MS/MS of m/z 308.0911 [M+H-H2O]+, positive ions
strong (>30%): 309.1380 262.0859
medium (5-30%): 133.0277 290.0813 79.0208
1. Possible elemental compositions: C10H19N3O7S (+0.1 ppm), C18H15NO5 (-2.0 ppm), C13H24ClNO2S2 (+2.1 ppm), C11H17F6NOS (+2.7 ppm), C8H17Cl2N9O (+3.3 ppm); 32 CHNOPSFCl formulas within 5 ppm
2. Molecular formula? C18H15NO5
3. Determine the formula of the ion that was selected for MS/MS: C18H14NO4+
4. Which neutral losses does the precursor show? H2O (water) to 290.0813; CH2O2 (formic acid (or H2O + CO)) to 262.0859
5. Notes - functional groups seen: carboxylic acid; lactone; amide; benzene ring
6. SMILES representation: C1c2ccccc2C(=O)OC1(C)C(=O)Nc1ccccc1C(=O)O
7. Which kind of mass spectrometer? Orbitrap ID-X
8. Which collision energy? 20% (normalized)
